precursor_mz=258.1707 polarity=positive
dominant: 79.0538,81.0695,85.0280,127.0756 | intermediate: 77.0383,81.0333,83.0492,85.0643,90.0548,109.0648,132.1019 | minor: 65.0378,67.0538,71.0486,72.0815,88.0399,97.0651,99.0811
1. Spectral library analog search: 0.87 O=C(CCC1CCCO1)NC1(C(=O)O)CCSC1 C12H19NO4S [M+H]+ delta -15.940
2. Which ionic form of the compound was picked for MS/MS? [M+H]+
3. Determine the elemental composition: C13H23NO4
4. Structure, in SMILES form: COC(=O)CN(C(=O)CCC1CCCO1)C(C)C
5. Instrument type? Bruker timsTOF Pro 2
6. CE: 40 eV
7. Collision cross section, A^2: 158.0
